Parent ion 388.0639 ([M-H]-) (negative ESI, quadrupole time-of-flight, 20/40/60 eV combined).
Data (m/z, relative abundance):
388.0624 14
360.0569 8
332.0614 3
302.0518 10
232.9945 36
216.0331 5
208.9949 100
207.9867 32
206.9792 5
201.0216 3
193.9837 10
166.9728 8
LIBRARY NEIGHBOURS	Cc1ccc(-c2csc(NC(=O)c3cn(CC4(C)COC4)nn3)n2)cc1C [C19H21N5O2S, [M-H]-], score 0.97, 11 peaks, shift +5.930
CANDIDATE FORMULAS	C17H16ClN5O2S (-0.4 ppm), C12H19ClF2N3O5P (-1.8 ppm), C20H9F2N5O2 (-3.2 ppm); 175 CHNOPSFCl formulas within 10 ppm
FORMULA	C17H16ClN5O2S
FRAGMENTS	208.9949 C9H6ClN2S-; 206.9792 C9H4ClN2S-; 193.9837 C9H5ClNS-
SMILES	CC1(Cn2cc(C(=O)Nc3nc(-c4ccc(Cl)cc4)cs3)nn2)COC1
